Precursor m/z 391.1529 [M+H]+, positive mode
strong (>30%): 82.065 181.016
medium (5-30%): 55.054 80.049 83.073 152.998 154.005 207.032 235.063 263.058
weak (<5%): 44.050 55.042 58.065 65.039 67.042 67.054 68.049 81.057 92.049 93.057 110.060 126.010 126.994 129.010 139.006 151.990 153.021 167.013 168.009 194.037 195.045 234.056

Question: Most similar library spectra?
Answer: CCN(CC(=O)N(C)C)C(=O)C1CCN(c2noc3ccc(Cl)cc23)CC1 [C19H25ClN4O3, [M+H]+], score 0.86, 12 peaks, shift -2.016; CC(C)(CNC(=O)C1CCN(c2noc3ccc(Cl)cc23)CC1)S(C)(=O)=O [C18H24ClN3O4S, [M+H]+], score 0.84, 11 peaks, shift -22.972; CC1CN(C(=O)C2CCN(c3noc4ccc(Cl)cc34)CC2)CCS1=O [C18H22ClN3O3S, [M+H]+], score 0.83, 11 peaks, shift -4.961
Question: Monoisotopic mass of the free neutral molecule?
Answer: 390.1459
Question: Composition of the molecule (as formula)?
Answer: C19H23ClN4O3
Question: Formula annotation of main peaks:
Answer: 235.063 C12H12ClN2O+; 181.016 C8H6ClN2O+; 154.005 C7H5ClNO+; 83.073 C5H9N+; 82.065 C5H8N+
Question: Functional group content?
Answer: amide, benzene ring, piperidine, aryl chloride
Question: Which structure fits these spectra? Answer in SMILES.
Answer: c1(N2CCC(C(=O)N(C)CC(=O)NC3CC3)CC2)noc2ccc(Cl)cc12
Question: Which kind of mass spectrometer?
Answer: Orbitrap ID-X
Question: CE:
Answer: NCE 60%
